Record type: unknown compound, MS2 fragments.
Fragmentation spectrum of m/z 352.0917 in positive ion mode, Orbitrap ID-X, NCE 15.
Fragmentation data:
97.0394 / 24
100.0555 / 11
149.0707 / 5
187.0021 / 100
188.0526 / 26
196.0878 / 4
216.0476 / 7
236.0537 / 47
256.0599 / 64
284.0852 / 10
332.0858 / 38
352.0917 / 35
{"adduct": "[M+H]+", "precursor_ion": "C16H16F2N3O2S+", "neutral_losses": "FH (hydrogen fluoride) to 332.0858", "formula": "C16H15F2N3O2S", "groups": "amide; thioether; benzene ring; pyrrolidine; pyrimidine", "smiles": "O=C(c1ccccc1SC(F)F)N1CCC(Oc2ccncn2)C1"}
